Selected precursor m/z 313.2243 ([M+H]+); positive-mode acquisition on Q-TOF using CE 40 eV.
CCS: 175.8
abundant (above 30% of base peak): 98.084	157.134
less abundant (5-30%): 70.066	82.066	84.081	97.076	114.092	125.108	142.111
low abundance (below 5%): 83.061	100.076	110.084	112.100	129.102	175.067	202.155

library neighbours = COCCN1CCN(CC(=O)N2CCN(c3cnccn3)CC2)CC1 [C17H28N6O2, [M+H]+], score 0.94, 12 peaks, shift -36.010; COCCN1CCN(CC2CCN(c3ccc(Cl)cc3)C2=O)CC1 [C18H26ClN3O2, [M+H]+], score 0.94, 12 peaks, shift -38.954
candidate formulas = C15H28N4O3 (+2.8 ppm), C13H30F2N4S (+3.5 ppm), C10H29ClN8O (+5.6 ppm), C9H29N8O2P (+6.1 ppm); 9 CHNOPSFCl formulas within 10 ppm
formula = C15H28N4O3
smiles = C1CCNC(=O)C(NC(=O)CN2CCN(CCOC)CC2)C1
